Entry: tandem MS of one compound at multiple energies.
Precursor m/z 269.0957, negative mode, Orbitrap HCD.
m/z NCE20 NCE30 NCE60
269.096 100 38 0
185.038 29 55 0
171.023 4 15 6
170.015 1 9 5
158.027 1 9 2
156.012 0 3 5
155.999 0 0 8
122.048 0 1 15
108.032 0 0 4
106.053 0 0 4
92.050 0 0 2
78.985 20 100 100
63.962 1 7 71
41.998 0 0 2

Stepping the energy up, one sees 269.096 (C12H17N2O3S-) lose its lead to 78.985 (CH3O2S-).
Q: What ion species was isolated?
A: [M-H]-
Q: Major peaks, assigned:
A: 185.038 C7H9N2O2S-, 171.023 C6H7N2O2S-, 78.985 CH3O2S-, 63.962 O2S-
Q: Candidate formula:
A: C12H18N2O3S
Q: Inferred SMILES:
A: CS(=O)(=O)c1ccc(NCC2(O)CCCC2)nc1
